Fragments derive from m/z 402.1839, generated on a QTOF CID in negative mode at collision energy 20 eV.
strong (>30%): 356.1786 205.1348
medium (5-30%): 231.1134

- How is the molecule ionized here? [M+HCOO]-
- Formula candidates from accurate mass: C20H24FN3O2 (+1.2 ppm), C17H28ClF4N (+3.0 ppm), C15H24F5N3O (+4.9 ppm), C15H33ClNO4P (+5.9 ppm), C16H20FN9 (+8.8 ppm); 45 CHNOPSFCl formulas within 10 ppm
- What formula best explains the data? C20H24FN3O2
- Annotate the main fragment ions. 356.1786 C20H23FN3O2-, 231.1134 C13H15N2O2-, 205.1348 C12H17N2O-
- Does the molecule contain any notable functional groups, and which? amide; urea; benzene ring; aryl fluoride
- Resolved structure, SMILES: CCCC(NC(=O)NCc1ccc(F)cc1)C(=O)NCc1ccccc1
- Name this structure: N-benzyl-2-({[(4-fluorophenyl)methyl]carbamoyl}amino)pentanamide
